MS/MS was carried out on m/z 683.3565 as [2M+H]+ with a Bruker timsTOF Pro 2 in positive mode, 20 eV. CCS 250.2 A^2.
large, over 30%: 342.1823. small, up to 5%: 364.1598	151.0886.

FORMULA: C19H23N3O3
FRAGMENTS: 342.1823 C19H24N3O3+
SMILES: Cc1c(C(=O)OCC2CC(=O)N(c3ccccc3)C2)cnn1C(C)C
